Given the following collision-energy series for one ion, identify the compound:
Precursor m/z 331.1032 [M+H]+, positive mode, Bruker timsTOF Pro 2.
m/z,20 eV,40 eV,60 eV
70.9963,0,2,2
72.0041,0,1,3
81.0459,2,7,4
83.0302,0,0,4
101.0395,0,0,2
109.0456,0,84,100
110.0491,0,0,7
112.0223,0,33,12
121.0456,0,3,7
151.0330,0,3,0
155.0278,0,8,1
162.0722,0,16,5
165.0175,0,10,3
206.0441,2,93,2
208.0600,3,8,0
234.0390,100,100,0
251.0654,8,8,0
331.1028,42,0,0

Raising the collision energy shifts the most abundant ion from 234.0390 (C12H9FNOS+) to 109.0456 (C7H6F+).
Fragments: 234.0390 C12H9FNOS+, 206.0441 C11H9FNS+, 109.0456 C7H6F+
Formula: C16H15FN4OS
Smiles: c1(CNC(=O)c2sc(Cc3ccc(F)cc3)nc2C)cc[nH]n1
